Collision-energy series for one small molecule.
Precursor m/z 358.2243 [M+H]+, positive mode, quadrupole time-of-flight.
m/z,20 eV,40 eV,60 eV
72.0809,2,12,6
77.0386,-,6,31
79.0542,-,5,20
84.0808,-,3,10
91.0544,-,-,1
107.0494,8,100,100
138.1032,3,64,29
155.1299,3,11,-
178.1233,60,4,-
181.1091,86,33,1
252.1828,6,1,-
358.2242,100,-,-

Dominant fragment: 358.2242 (C19H28N5O2+) at low energy, 107.0494 (C7H7O+) at high energy.
1. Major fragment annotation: 181.1091 C8H13N4O+, 178.1233 C11H16NO+, 155.1299 C7H15N4+, 138.1032 C7H12N3+, 107.0494 C7H7O+, 84.0808 C5H10N+, 79.0542 C6H7+, 77.0386 C6H5+
2. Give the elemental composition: C19H27N5O2
3. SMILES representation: c12ccccc1OC(C)(C)CN(C(=O)NCc1n[nH]c(C(C)(C)C)n1)C2
